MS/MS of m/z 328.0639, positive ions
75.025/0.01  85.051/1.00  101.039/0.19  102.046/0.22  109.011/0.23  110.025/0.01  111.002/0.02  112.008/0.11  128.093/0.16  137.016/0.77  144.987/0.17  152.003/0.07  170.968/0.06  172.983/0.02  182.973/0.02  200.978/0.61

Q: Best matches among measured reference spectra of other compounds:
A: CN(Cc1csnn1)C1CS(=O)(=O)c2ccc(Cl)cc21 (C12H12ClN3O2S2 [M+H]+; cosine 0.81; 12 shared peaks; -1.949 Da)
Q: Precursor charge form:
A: [M+H]+
Q: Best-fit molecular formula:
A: C12H14ClN5O2S
Q: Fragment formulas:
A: 200.978 C8H6ClO2S+, 144.987 C6H6ClS+, 137.016 C8H6Cl+, 128.093 C4H10N5+, 109.011 C6H5S+, 102.046 C8H6+, 101.039 C8H5+, 85.051 C2H5N4+
Q: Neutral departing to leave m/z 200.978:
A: C4H9N5
Q: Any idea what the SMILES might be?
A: CN(Cc1nnn(C)n1)C1CS(=O)(=O)c2ccc(Cl)cc21
Q: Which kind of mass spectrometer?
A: Bruker timsTOF Pro 2
Q: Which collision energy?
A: 40 eV
Q: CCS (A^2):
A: 169.4
